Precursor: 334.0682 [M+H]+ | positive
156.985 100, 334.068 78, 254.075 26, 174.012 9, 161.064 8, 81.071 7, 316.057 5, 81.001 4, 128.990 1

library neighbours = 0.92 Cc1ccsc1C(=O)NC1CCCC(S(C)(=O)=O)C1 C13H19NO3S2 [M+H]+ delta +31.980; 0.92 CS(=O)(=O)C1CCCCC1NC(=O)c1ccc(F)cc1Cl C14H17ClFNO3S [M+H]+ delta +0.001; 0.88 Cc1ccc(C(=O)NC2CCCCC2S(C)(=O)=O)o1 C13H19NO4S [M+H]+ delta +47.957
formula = C14H17ClFNO3S
smiles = C(=O)(NC1CCCCC1S(C)(=O)=O)c1ccc(Cl)c(F)c1
instrument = Bruker timsTOF Pro 2
collision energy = 20 eV
ccs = 170.2
